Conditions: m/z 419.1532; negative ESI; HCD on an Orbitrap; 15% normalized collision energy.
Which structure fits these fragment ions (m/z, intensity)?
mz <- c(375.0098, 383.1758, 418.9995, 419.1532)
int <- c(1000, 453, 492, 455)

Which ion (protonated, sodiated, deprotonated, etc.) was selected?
[M+Cl]-
Candidate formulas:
C25H24N2O2 (+0.1 ppm), C16H30ClFN2O5 (+2.8 ppm), C13H27F2N6O3P (-3.2 ppm), C13H28N4O9 (-4.8 ppm); 43 CHNOPSFCl formulas within 5 ppm
MolecularFormula:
C25H24N2O2
Molecular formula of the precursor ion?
C25H24ClN2O2-
Peak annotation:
383.1758 C25H23N2O2-
Functional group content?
amide; benzene ring
Give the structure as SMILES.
c1cc(-c2ccccc2)ccc1CC(=O)Nc1ccc2c(c1)CCCN2C(C)=O
